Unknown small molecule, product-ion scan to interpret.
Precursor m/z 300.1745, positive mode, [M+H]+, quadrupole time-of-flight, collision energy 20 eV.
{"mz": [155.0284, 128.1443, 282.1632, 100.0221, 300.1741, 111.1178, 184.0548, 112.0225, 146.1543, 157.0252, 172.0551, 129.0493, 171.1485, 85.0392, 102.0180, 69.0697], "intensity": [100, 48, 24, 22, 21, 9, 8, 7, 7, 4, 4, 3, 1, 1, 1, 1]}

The [M+H]+ assignment implies a neutral mass of 300.1745 - 1.0073 = 299.1672 Da.
19 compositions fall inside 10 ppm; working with C14H25N3O2S (+1.6 ppm; RDBE 4).
Fragment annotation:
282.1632 C14H24N3OS+, loss of water (H2O)
184.0548 C7H10N3OS+, loss of C7H16O
155.0284 C6H7N2OS+, loss of C8H19NO
128.1443 C8H18N+, loss of C6H8N2O2S
112.0225 C5H6NS+, loss of C9H20N2O2
111.1178 C8H15+, loss of C6H11N3O2S
100.0221 C4H6NS+, loss of C10H20N2O2
Substructure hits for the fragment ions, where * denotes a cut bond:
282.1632 *C(C(C)C)C(C)(C)CNC(=O)NCc1cnc(C)s1
184.0548 *CNC(=O)NCc1cnc(C)s1
155.0284 *C(=O)NCc1cnc(C)s1
128.1443 *NCC(C)(C)C(*)C(C)C
Best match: Cc1ncc(CNC(=O)NCC(C)(C)C(O)C(C)C)s1 [C14H25N3O2S]
The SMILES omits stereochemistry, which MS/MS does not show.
